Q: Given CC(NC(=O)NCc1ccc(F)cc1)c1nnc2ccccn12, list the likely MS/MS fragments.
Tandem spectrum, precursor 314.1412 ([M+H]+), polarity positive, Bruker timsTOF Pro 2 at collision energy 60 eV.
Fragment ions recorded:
{"masses": [66.034, 78.034, 93.045, 109.045, 119.048, 120.056, 146.070, 189.078], "heights": [6, 15, 79, 12, 4, 100, 19, 3]}
